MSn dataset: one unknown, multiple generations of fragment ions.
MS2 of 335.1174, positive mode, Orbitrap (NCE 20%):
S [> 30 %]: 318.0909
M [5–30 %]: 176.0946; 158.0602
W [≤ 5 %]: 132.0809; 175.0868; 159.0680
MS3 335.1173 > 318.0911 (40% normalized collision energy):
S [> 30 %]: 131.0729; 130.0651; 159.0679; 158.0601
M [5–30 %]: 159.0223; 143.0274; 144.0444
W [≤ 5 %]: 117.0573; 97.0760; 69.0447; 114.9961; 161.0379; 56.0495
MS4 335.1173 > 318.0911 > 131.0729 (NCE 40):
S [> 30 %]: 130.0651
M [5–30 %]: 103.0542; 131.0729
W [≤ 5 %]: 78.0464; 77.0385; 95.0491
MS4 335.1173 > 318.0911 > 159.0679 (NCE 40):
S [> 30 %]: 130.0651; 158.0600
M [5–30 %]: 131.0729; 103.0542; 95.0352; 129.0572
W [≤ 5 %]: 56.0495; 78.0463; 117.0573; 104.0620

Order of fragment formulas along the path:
C15H19N4O3S+ -(H3N)-> C15H16N3O3S+ -(C6H7N2O3S)-> C9H9N+
C15H19N4O3S+ -(H3N)-> C15H16N3O3S+ -(C5H7N2O2S)-> C10H9NO+
adduct	[M+H]+
formula	C15H18N4O3S
smiles	C1CCN(S(=O)(=O)c2cnn(CC)c2)c2cccc(C(N)=O)c21
